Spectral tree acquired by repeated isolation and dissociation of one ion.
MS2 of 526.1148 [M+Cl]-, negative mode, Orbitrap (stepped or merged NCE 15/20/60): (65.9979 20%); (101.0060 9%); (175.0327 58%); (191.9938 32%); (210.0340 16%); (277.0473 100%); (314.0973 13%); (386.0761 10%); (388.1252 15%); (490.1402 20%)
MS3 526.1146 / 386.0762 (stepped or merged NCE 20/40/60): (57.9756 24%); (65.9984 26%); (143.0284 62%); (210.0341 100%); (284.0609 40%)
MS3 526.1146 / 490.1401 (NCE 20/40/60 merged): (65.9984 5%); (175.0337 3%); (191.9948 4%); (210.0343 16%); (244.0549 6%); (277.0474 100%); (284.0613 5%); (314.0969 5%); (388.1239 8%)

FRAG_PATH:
C25H25ClN5O2S2-, minus ClH gives C25H24N5O2S2-
Based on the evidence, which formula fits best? C25H25N5O2S2
Molecular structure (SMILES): CCC(Sc1nc(=O)cc(N)n1CCc1ccccc1)C(=O)Nc1nc(-c2ccccc2)cs1
